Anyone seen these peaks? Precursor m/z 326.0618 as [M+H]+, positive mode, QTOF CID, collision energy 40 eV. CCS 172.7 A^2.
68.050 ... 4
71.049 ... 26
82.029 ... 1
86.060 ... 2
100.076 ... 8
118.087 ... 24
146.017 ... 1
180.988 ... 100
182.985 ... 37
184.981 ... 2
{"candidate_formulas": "C15H16ClNO3S (+1.8 ppm), C9H17ClN5O2PS (+5.0 ppm), C7H12ClF4N5O3 (-6.0 ppm), C12H11F4NO5 (-8.7 ppm), C7H17F2N3O5S2 (-10.0 ppm); 85 CHNOPSFCl formulas within 10 ppm", "formula": "C15H16ClNO3S", "fragments": "180.988 C9H6ClS+, 118.087 C5H12NO2+, 100.076 C5H10NO+, 71.049 C4H7O+, 68.050 C4H6N+", "rdbe": "8", "groups": "amide, alcohol, methoxy, benzene ring, thiophene, aryl chloride", "smiles": "COCC1(O)CN(C(=O)Cc2csc3ccc(Cl)cc23)C1"}
